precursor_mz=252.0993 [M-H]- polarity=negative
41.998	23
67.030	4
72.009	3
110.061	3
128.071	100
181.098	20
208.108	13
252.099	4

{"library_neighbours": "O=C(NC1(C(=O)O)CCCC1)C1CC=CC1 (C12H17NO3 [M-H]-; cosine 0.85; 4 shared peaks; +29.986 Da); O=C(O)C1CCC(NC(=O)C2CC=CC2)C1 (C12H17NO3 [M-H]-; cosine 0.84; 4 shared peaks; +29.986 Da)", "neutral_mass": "253.1063", "candidate_formulas": "C11H15N3O4 (+1.3 ppm), C8H16FN3O5 (-3.2 ppm), C12H11N7 (-4.0 ppm), C14H14F3N (-5.0 ppm); 7 CHNOPSFCl formulas within 5 ppm", "formula": "C11H15N3O4", "precursor_ion": "C11H14N3O4-", "groups": "carboxylic acid, amide, pyrazole", "smiles": "c1nn(CC(=O)O)cc1NC(=O)C1CCCCO1", "instrument": "Orbitrap ID-X", "collision_energy": "NCE 30"}
